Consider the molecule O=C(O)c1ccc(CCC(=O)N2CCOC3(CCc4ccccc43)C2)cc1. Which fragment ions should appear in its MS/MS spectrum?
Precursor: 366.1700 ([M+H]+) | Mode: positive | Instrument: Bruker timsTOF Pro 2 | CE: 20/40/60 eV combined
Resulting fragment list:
> 129.0703, 1.00 C10H9+
> 366.1705, 0.93 C22H24NO4+
> 190.1232, 0.66 C12H16NO+
> 128.0624, 0.36 C10H8+
> 149.0603, 0.24 C9H9O2+
> 105.0701, 0.21 C8H9+
> 135.0448, 0.18 C8H7O2+
> 131.0496, 0.16 C9H7O+
> 145.0892, 0.15 C10H11N+
> 221.0814, 0.14 C12H13O4+
> 127.0545, 0.14 C10H7+
> 103.0542, 0.11 C8H7+
CCS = 190.1
